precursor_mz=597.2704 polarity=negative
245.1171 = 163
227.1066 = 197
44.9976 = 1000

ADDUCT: [M+HCOO]-
CANDIDATE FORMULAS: C32H40O8 (-0.2 ppm), C27H47Cl2FN2O2S (+0.5 ppm), C26H50ClN2O2PS2 (-3.2 ppm), C25H45O11P (+4.1 ppm); 179 CHNOPSFCl formulas within 5 ppm
FORMULA: C32H40O8
RDBE: 13
CLASS: Lipids and lipid-like molecules > Prenol lipids
NP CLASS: Terpenoids / Sesquiterpenoids
SMILES: C=C1C(=O)OC2C1CCC(C)(O)C13C=CC(C)(C21)C1(C3)C(=O)OC2C3C(C)=CCC3C(C)(O)CC(OC(C)=O)C21
NAME: Handelin
INSTRUMENT: Orbitrap ID-X
COLLISION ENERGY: NCE 30
